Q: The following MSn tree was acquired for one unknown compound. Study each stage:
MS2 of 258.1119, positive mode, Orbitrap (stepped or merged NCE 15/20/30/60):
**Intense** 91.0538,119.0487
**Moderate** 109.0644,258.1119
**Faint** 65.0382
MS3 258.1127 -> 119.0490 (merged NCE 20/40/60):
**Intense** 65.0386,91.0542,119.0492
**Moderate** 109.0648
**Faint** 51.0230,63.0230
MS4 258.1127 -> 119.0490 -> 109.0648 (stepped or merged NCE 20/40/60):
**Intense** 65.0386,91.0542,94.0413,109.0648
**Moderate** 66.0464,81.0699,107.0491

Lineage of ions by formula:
C15H16NO3+ -(C7H9NO2)-> C8H7O+
Q: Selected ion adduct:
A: [M+H]+
Q: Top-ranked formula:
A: C15H15NO3
Q: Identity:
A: tolmetin
Q: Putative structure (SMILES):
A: c1cc(C)ccc1C(=O)c1ccc(CC(=O)O)n1C
